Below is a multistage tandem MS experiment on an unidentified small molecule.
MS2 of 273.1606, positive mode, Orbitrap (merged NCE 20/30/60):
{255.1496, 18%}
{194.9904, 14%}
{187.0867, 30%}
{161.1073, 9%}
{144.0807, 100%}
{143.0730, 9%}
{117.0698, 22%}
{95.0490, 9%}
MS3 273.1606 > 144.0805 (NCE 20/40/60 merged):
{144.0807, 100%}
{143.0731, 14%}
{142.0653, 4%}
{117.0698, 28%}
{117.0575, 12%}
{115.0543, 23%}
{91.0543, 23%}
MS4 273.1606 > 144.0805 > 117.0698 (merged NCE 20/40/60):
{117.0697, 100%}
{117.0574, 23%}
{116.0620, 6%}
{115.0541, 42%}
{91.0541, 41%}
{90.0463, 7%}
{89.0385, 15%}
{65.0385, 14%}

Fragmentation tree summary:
C16H21N2O2+ -(C6H11NO2)-> C10H10N+ -(CHN)-> C9H9+
Adduct	[M+H]+
Formula	C16H20N2O2
Smiles	C1CCCC1(O)C(=O)NCCc1ccc2[nH]ccc2c1
